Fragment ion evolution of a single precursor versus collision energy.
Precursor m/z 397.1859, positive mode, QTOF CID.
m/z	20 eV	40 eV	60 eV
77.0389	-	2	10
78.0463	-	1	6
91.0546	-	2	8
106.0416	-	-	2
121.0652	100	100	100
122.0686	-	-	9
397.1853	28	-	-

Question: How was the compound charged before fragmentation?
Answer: [M+H]+
Question: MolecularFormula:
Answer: C19H23F3N4O2
Question: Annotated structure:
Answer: n1(Cc2ccc(OC)cc2)ccc(NC(=O)N2CCC(C(F)(F)F)C2(C)C)n1
